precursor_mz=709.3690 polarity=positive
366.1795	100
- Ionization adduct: [2M+Na]+
- Composition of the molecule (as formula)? C19H25N3O3
- Identify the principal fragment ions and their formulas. 366.1795 C19H25N3NaO3+
- Rings/DBs: 9
- Instrument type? Bruker timsTOF Pro 2
- Collision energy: 60 eV
- Collision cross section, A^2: 263.5
